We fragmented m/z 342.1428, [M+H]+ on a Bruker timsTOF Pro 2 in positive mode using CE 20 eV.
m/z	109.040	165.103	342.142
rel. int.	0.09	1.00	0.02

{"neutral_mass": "341.1351", "formula": "C16H18F3N3O2", "fragments": "165.103 C9H13N2O+, 109.040 C5H5N2O+", "groups": "amide; benzene ring; pyrazole; aryl fluoride", "name": "1-(butan-2-yl)-N-[2-(difluoromethoxy)-4-fluorophenyl]-5-methyl-1H-pyrazole-3-carboxamide", "smiles": "CCC(C)n1nc(C(=O)Nc2ccc(F)cc2OC(F)F)cc1C"}
